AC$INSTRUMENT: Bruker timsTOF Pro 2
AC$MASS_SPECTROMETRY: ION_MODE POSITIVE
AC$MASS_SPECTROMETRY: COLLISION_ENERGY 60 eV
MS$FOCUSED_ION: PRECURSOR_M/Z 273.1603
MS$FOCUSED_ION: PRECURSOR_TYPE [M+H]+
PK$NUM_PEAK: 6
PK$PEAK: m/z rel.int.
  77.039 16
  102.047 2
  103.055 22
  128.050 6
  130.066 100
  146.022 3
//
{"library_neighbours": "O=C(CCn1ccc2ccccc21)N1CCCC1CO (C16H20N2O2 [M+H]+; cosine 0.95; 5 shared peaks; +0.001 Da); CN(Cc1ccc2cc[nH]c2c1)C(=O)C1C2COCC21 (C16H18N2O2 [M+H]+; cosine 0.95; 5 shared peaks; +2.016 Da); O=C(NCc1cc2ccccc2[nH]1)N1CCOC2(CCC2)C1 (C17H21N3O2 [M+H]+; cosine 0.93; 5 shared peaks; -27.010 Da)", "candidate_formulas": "C11H23F3N2S (-1.4 ppm), C16H20N2O2 (+2.0 ppm), C15H25ClO2 (-4.7 ppm); 13 CHNOPSFCl formulas within 10 ppm", "formula": "C16H20N2O2", "precursor_ion": "C16H21N2O2+", "smiles": "O=C(CCc1c[nH]c2ccccc12)NC1CCCOC1"}
